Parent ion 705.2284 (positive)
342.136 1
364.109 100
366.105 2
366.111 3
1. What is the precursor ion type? [2M+Na]+
2. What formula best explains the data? C18H19N3O2S
3. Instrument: Bruker timsTOF Pro 2
4. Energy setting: stepped 20/40/60 eV
5. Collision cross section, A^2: 247.7
